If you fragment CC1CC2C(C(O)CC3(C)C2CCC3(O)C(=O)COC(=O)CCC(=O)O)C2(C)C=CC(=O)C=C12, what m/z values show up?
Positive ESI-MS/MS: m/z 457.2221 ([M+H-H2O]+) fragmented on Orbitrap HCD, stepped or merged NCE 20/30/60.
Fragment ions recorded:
strong (>30%): 101.0231 121.0646 135.0803 161.0960 185.0964 187.1119 211.1121 253.1594
